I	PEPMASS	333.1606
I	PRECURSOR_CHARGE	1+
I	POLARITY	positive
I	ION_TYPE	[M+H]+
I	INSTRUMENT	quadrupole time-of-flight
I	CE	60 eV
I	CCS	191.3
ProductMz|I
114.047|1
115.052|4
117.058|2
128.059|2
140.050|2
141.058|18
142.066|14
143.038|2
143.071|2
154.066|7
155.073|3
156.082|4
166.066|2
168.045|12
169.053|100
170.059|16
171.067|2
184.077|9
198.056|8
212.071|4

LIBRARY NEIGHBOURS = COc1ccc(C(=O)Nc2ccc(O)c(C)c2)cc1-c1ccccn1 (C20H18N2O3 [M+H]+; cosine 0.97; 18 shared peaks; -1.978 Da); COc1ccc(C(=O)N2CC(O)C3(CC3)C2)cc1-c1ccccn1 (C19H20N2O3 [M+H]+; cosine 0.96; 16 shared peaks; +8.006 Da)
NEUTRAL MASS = 332.1525
FORMULA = C21H20N2O2
FRAGMENTS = 184.077 C12H10NO+, 169.053 C11H7NO+, 168.045 C11H6NO+, 142.066 C10H8N+, 141.058 C10H7N+
SMILES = O(C)c1ccc(C(=O)Nc2cc(C)cc(C)c2)cc1-c1ccccn1
